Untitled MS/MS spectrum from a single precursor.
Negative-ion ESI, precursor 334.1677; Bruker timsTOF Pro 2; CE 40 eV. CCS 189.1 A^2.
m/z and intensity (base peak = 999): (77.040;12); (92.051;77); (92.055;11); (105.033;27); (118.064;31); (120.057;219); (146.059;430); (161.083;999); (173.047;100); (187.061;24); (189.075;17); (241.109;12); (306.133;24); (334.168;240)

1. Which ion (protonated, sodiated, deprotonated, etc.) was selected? [M-H]-
2. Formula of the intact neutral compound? C19H21N5O
3. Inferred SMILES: Cc1nn(C)c2ncc(NC(=O)C3CCCN3c3ccccc3)cc12
4. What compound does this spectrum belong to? N-{1,3-dimethyl-1H-pyrazolo[3,4-b]pyridin-5-yl}-1-phenylpyrrolidine-2-carboxamide
